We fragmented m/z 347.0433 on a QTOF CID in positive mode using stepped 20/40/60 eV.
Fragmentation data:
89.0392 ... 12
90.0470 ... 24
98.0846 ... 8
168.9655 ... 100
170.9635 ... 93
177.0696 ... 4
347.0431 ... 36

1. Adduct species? [M+H]+
2. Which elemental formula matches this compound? C13H19BrN2O2S
3. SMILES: CS(=O)(=O)N1CCCN(Cc2ccc(Br)cc2)CC1
